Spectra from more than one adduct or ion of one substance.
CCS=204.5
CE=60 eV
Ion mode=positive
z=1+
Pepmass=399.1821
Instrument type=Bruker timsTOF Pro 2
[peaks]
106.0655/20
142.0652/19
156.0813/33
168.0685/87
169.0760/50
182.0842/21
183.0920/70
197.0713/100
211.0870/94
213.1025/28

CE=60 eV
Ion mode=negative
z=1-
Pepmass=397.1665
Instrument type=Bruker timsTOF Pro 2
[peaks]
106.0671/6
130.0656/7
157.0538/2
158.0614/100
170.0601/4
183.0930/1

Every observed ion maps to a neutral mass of 398.1748 from 399.1821 as [M+H]+, 398.1738 from 397.1665 as [M-H]-.
formula	C24H22N4O2
fragments	from the [M+H]+ precursor, 211.0870 C13H11N2O+; 197.0713 C12H9N2O+; 183.0920 C12H11N2+; 169.0760 C11H9N2+; 168.0685 C11H8N2+
smiles	C1CC2(CN1C(=O)c1ccc(N(C)c3ccccc3)nc1)C(=O)Nc1ccccc12
